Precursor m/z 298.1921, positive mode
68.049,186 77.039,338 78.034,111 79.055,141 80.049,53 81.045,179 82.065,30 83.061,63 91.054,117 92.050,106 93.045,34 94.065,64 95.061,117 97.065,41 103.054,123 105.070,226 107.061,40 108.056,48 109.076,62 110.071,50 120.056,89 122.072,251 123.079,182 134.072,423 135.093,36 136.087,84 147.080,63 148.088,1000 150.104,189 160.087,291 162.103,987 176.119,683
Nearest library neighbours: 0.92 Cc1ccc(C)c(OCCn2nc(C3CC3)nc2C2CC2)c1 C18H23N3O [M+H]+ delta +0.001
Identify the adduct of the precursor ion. [M+H]+
Molecular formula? C18H23N3O
Formula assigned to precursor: C18H24N3O+
Anything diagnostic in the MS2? 77.039 = phenyl
Predicted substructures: benzene ring
Connectivity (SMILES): Cc1cccc(C)c1OCCn1nc(C2CC2)nc1C1CC1
Instrument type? Bruker timsTOF Pro 2
Which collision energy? 60 eV
Collision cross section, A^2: 174.4
